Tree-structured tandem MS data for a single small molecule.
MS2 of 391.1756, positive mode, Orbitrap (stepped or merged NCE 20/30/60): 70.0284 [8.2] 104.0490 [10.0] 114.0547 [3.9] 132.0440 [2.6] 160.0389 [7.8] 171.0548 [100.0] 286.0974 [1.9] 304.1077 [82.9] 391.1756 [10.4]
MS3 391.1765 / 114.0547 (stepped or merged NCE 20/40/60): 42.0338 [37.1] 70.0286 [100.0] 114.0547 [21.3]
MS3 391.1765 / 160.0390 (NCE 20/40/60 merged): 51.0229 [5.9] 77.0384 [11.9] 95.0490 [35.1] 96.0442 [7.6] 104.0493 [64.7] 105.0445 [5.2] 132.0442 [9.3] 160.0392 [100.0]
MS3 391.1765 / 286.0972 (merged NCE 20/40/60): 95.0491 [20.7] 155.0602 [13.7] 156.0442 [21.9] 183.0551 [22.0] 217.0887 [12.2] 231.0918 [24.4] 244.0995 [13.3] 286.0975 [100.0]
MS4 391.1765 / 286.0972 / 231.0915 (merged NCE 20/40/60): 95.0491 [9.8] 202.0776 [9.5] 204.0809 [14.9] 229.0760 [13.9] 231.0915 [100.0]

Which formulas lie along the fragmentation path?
C22H23N4O3+, minus C17H15N3O gives C5H8NO2+
C22H23N4O3+, minus C13H17N3O gives C9H6NO2+
C22H23N4O3+, minus C4H11NO2 gives C18H12N3O+, minus C2HNO gives C16H11N2+
Q: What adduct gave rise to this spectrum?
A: [M+H]+
Q: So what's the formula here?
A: C22H22N4O3
Q: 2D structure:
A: Cc1c(NC(=O)c2cnn(-c3ccccc3)c2)cccc1C(=O)N1CCOCC1
